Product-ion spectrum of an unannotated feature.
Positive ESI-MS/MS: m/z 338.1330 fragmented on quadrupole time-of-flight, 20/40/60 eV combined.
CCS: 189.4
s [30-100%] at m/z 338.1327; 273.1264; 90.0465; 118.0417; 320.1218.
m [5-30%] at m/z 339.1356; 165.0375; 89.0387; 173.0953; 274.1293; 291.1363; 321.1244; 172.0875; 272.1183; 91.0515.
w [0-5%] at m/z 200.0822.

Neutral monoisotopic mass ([M+H]+): 338.1330 - 1.0073 = 337.1257 Da
We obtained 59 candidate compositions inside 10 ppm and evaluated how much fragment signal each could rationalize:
C16H20FN3O2S -0.9 ppm, 80%
C19H19N3OS +2.5 ppm, 84%
C9H17F2N9OS +3.7 ppm, 84%
C16H17F2N3O3 +5.7 ppm, 77%
Coverage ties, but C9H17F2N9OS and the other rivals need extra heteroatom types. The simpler C19H19N3OS is right (+2.5 ppm; RDBE 12).
My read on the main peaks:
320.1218 C19H18N3S+, loss of water (H2O)
273.1264 C18H15N3+, loss of CH5OS
165.0375 C9H9OS+, loss of C10H11N3
90.0465 C7H6+, loss of C12H14N3OS
89.0387 C7H5+, loss of C12H15N3OS
Proposed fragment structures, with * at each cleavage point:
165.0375 *C(=O)c1ccc(CSC)cc1
90.0465 *Cc1ccc(*)cc1
89.0387 *Cc1ccc(*)cc1
Matched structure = N-(4-methyl-1-phenyl-1H-pyrazol-3-yl)-4-[(methylsulfanyl)methyl]benzamide, C19H19N3OS, CSCc1ccc(C(=O)Nc2nn(-c3ccccc3)cc2C)cc1
